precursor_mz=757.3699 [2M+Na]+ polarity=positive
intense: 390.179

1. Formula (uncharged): C21H25N3O3
2. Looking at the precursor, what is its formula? C42H50N6NaO6+
3. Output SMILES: C1CCCCC1n1c(C)cc(C(=O)Nc2ccc3c(c2)NC(=O)CO3)c1C
4. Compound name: 1-cyclohexyl-2,5-dimethyl-N-(3-oxo-3,4-dihydro-2H-1,4-benzoxazin-6-yl)-1H-pyrrole-3-carboxamide
5. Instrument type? Bruker timsTOF Pro 2
6. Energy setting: 40 eV
7. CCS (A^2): 285.1
